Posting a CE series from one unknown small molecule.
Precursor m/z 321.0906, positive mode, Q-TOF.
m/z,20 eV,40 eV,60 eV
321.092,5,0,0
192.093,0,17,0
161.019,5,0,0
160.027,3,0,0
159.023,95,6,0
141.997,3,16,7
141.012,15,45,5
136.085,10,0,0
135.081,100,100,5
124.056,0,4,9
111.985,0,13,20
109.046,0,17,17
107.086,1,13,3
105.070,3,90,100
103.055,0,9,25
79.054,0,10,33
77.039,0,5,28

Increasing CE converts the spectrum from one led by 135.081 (C9H11O+) to one led by 105.070 (C8H9+).
Which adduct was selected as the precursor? [M+H]+
What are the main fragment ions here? 141.997 C5H4NO2S+, 141.012 C5H5N2OS+, 135.081 C9H11O+, 111.985 C4H2NOS+, 107.086 C8H11+, 105.070 C8H9+, 103.055 C8H7+, 79.054 C6H7+
Formula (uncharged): C15H16N2O4S
Can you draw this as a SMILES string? OC(=O)c1csc(CNC(=O)Cc2cc(C)ccc2OC)n1
